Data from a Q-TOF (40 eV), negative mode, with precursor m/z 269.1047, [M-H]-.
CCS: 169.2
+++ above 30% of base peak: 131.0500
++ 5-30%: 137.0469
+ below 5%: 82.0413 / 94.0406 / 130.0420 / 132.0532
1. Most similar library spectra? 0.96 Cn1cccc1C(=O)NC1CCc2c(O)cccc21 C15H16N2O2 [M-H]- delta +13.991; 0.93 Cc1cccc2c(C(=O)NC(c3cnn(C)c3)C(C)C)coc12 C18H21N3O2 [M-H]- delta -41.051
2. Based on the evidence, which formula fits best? C14H14N4O2
3. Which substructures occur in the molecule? amide, benzene ring, furan
4. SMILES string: Cc1ccc2oc(C(=O)NCCc3nnc[nH]3)cc2c1
